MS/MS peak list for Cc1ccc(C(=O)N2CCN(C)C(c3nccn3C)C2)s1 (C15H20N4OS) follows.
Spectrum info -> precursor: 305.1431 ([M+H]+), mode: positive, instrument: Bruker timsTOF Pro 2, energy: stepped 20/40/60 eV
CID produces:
MAJOR [>30%]	83.0607 125.0064 223.0904
MODERATE [5-30%]	97.0114 97.0766 98.0844 305.1433
CCS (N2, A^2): 168.1
